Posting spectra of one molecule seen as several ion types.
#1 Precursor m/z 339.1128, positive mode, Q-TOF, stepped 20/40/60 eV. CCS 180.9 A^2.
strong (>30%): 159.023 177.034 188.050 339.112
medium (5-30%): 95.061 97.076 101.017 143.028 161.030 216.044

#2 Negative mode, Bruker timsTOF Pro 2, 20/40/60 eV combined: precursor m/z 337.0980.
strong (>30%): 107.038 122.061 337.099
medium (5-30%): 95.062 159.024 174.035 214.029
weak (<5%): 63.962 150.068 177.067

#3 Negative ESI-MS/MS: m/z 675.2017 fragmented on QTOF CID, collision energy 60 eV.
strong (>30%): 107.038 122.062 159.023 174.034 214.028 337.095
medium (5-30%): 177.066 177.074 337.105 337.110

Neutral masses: 338.1055 from 339.1128 as [M+H]+; 338.1053 from 337.0980 as [M-H]-; 338.1045 from 675.2017 as [2M-H]-.
{"formula": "C14H18N4O4S", "fragments": "from the [M-H]- precursor, 214.029 C7H8N3O3S-; 177.067 C9H9N2O2-; 159.024 C5H7N2O2S-; 122.061 C7H8NO-; 95.062 C5H7N2-", "smiles": "COc1cccc(NC(=O)CNS(=O)(=O)c2cn(C)c(C)n2)c1"}
